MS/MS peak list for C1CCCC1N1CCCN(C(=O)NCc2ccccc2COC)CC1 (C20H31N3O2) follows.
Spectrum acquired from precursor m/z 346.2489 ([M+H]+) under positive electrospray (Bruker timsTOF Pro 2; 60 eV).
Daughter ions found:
69.0701 | 34 "C5H9+"; 73.0764 | 26 "C3H9N2+"; 84.0809 | 30 "C5H10N+"
91.0547 | 36 "C7H7+"; 99.0559 | 70 "C4H7N2O+"; 99.0924 | 17 "C5H11N2+"
101.1080 | 100 "C5H13N2+"; 105.0706 | 65 "C8H9+"; 118.0657 | 21 "C8H8N+"
119.0496 | 16 "C8H7O+"; 126.1285 | 13 "C8H16N+"; 141.1387 | 18 "C8H17N2+"
146.0606 | 38 "C9H8NO+"; 167.1192 | 15 "C9H15N2O+"; 167.1548 | 12 "C10H19N2+"
169.1706 | 58 "C10H21N2+"
Ion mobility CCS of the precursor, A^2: 179.2
